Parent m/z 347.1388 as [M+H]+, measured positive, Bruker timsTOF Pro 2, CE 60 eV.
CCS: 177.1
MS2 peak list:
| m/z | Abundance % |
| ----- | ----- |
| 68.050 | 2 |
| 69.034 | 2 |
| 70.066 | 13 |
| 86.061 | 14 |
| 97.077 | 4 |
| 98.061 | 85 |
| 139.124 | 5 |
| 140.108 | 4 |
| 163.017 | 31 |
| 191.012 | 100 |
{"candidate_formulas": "C16H18F4N2O2 (+3.1 ppm), C18H19FN2O4 (-3.9 ppm), C11H16F6N6 (-7.3 ppm), C22H16F2N2 (+9.7 ppm); 79 CHNOPSFCl formulas within 10 ppm", "formula": "C16H18F4N2O2", "smiles": "C1CCN(CCC(C)NC(=O)c2cc(C(F)(F)F)ccc2F)C1=O"}
